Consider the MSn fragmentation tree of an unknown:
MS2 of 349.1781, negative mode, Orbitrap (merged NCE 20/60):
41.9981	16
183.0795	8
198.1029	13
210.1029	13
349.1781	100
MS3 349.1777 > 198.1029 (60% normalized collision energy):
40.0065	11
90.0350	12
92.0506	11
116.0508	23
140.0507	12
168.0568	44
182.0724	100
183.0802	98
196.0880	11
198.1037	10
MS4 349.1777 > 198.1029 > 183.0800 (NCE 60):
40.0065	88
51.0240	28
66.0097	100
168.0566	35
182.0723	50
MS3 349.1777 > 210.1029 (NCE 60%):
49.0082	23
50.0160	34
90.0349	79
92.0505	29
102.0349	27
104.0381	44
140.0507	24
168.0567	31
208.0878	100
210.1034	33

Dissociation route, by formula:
C19H21N6O- -(C7H9N3O)-> C12H12N3- -(CH3)-> C11H9N3-
C19H21N6O- -(C6H9N3O)-> C13H12N3-
1. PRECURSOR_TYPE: [M-H]-
2. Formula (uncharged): C19H22N6O
3. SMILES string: Cc1cc(C(=O)N2CCC(c3nc(-c4ccccc4)n[nH]3)CC2)nn1C
